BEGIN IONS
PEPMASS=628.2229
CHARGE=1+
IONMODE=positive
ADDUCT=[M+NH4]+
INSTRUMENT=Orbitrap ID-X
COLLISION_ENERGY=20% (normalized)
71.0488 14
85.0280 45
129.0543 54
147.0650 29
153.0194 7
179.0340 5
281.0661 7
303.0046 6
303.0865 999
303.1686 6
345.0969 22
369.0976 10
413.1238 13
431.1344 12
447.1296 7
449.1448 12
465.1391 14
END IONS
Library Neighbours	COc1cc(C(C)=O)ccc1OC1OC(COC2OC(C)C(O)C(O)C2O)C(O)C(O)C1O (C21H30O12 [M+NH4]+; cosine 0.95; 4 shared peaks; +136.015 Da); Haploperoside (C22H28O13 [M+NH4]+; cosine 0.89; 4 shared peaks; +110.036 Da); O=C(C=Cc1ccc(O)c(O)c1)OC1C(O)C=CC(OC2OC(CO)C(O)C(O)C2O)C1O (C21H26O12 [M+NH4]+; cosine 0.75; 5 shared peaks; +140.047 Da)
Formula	C28H34O15
Fragments	303.0865 C16H15O6+, 129.0543 C6H9O3+, 85.0280 C4H5O2+
Class	Phenylpropanoids and polyketides > Flavonoids > Flavonoid glycosides
Name	Neohesperidin
Smiles	COc1ccc(C2CC(=O)c3c(O)cc(OC4OC(CO)C(O)C(O)C4OC4OC(C)C(O)C(O)C4O)cc3O2)cc1O
Main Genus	Citrus
